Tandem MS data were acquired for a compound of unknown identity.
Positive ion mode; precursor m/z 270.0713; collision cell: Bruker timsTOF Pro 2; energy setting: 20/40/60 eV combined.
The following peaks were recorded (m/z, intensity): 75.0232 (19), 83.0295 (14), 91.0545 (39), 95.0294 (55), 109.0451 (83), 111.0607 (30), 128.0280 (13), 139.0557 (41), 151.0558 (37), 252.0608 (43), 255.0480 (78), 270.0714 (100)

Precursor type [M+H]+; M(neutral) = 270.0713 - 1.0073 = 269.0640 Da.
Q: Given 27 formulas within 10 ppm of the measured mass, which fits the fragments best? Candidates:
C5H11F4N3O5 +2.0 ppm, 85%
C11H12FN3O2S +2.2 ppm, 100%
C9H14F2NO4P +4.4 ppm, 88%
The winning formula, C11H12FN3O2S, shows a +2.2 ppm deviation and RDBE 7.
The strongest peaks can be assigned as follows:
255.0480 C10H10FN3O2S+, loss of a methyl radical (CH3)
252.0608 C11H11FN3OS+, loss of water (H2O)
139.0557 C8H8FO+, loss of C3H5N3OS
109.0451 C7H6F+, loss of C4H7N3O2S; fluorobenzyl
95.0294 C6H4F+, loss of C5H9N3O2S
Best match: CS(=O)c1nncn1CCOc1ccc(F)cc1 [C11H12FN3O2S]
